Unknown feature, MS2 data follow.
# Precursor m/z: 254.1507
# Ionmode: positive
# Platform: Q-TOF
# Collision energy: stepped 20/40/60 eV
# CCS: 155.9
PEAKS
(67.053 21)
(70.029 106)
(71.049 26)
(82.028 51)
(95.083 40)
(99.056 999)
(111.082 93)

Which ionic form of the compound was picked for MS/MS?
[M+H]+
Deduce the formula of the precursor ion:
C12H20N3O3+
Give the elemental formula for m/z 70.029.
C3H4NO+
State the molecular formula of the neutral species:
C12H19N3O3
Putative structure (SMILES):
O1CCCCC1CCNC(=O)NCc1ccon1
